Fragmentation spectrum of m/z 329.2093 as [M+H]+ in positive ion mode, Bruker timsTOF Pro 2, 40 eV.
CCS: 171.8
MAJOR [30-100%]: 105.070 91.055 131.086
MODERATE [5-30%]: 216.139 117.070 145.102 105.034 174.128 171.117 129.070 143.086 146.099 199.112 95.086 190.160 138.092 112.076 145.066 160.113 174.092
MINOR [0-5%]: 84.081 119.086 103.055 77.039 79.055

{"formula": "C17H24N6O", "smiles": "Cn1nnc(CNC(=O)N2CCCC(C)(c3ccccc3)CC2)n1"}
